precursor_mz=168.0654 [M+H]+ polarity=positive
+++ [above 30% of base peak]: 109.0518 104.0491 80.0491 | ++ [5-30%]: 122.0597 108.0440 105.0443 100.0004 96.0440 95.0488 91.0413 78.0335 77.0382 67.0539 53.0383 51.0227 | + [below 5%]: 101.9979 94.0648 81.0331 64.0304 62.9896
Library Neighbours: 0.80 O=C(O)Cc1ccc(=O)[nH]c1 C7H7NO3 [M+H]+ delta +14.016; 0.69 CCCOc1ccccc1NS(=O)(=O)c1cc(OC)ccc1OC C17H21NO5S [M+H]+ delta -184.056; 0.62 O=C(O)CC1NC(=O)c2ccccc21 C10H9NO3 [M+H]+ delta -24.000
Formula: C8H9NO3
Fragments: 109.0518 C6H7NO+, 108.0440 C6H6NO+, 104.0491 C7H6N+, 96.0440 C5H6NO+, 80.0491 C5H6N+
Smiles: O=C(O)CCc1ccc(=O)[nH]c1
Instrument: Orbitrap ID-X
Collision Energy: NCE 60%
